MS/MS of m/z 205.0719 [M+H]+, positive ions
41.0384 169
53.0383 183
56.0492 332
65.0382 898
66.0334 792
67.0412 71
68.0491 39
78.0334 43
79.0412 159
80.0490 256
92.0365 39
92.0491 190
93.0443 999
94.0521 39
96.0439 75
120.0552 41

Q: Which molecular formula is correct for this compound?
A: C9H8N4O2
Q: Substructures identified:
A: carboxylic acid; pyridine
Q: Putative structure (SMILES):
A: c1ccncc1-n1nc(C)c(C(=O)O)n1
Q: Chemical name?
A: 5-methyl-2-(pyridin-3-yl)-2H-1,2,3-triazole-4-carboxylic acid
Q: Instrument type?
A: Orbitrap ID-X
Q: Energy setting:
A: NCE 60
